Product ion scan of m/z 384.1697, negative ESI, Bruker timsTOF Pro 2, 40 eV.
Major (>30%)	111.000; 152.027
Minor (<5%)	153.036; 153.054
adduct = [M+HCOO]-
neutral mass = 339.1714
formula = C17H26ClN3O2
fragments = 152.027 C8H7ClN-; 111.000 C6H4Cl-
groups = methoxy; secondary amine; urea; benzene ring; piperidine; aryl chloride
smiles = COCC(NC(=O)NCC1(C)CCNCC1)c1ccc(Cl)cc1
